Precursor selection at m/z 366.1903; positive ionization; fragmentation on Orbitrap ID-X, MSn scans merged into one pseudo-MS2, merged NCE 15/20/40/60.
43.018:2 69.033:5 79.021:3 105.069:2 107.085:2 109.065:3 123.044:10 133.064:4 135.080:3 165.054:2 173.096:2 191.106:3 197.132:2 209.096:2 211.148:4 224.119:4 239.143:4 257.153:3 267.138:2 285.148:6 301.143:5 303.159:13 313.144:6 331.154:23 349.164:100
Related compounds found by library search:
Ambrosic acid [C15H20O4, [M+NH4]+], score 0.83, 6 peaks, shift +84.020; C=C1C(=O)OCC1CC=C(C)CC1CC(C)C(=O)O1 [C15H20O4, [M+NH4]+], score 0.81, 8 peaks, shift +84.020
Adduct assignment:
[M+NH4]+
Which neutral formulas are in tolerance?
C13H25FN6S2 (-0.4 ppm), C19H24O6 (-2.3 ppm), C11H26ClFN4O5 (-3.2 ppm), C12H24N6O4S (-4.3 ppm), C14H27F3O4S (-5.0 ppm); 30 CHNOPSFCl formulas within 5 ppm
Which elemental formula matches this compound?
C19H24O6
Which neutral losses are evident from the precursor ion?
H3N (ammonia from the adduct) to 349.164
What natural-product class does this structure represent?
Terpenoids > Triterpenoids
What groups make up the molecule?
lactone, ketone, alcohol
Candidate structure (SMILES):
CC1=CC(=O)C(O)C2(C)C1CC(=O)C1(C)C3C(=O)OC(C3C)C(O)C12
Name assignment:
Eurycomalactone
